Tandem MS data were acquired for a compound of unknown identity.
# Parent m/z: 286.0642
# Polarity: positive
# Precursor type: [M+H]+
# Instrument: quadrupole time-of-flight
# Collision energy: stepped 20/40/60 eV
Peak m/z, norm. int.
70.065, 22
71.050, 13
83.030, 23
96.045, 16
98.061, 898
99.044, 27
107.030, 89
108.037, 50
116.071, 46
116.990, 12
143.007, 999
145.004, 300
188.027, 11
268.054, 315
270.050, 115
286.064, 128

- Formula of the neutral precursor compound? C13H13ClFNO3
- Resolved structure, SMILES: O=C(Cc1ccc(F)cc1Cl)NC1CC(C(=O)O)C1
